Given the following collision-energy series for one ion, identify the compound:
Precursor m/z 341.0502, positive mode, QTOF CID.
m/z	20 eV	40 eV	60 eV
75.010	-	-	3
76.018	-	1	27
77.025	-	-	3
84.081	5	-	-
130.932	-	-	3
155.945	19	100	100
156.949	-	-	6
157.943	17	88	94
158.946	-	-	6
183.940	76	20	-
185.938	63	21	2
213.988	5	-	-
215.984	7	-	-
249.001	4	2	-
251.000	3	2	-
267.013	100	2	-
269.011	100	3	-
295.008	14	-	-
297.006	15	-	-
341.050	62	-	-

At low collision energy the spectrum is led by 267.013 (C11H12BrN2O+); at high energy, 155.945 (C5H3BrN+) takes over.
ADDUCT: [M+H]+
FRAGMENTS: 295.008 C12H12BrN2O2+; 267.013 C11H12BrN2O+; 183.940 C6H3BrNO+; 155.945 C5H3BrN+; 76.018 C5H2N+
FORMULA: C14H17BrN2O3
SMILES: CCOC(=O)C(C)N(C(=O)c1ccc(Br)cn1)C1CC1
NAME: ethyl 2-[1-(5-bromopyridin-2-yl)-N-cyclopropylformamido]propanoate
